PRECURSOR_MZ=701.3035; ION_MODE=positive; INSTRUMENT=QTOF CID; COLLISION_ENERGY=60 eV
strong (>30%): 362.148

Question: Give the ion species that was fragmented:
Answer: [2M+Na]+
Question: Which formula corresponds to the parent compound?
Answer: C19H21N3O3
Question: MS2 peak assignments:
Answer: 362.148 C19H21N3NaO3+
